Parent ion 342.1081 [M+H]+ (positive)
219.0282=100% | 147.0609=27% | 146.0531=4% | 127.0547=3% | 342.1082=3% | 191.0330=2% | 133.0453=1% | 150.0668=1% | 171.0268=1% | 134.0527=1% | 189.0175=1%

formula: C18H16FN3OS
smiles: Cc1sc(C(=O)N(C)Cc2cnccn2)cc1-c1ccc(F)cc1
instrument: Bruker timsTOF Pro 2
collision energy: 20/40/60 eV combined
ccs: 184.2
